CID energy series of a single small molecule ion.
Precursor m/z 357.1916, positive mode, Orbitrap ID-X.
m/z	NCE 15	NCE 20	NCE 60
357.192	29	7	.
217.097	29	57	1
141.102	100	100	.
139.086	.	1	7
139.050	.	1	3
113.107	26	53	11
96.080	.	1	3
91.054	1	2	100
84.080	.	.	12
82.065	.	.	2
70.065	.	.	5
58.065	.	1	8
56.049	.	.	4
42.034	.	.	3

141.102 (C7H13N2O+) is most intense at low collision energy but is overtaken by 91.054 (C7H7+) at high collision energy.
Adduct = [M+H]+
Fragments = 217.097 C12H13N2O2+; 141.102 C7H13N2O+; 113.107 C6H13N2+; 91.054 C7H7+; 84.080 C5H10N+
Formula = C19H24N4O3
Smiles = N(C(=O)N1CCN(C2CC2)C(=O)C1)C1CCN(Cc2ccccc2)C1=O
